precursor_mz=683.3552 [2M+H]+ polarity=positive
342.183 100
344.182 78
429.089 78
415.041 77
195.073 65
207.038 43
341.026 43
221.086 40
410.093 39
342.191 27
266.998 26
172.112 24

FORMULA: C19H23N3O3
GROUPS: amide; benzene ring; pyridine
SMILES: c1(NC(C)=O)cc(C(=O)NCc2ccnc(OCCC)c2)ccc1C
INSTRUMENT: Bruker timsTOF Pro 2
COLLISION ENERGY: stepped 20/40/60 eV
CCS: 242.2
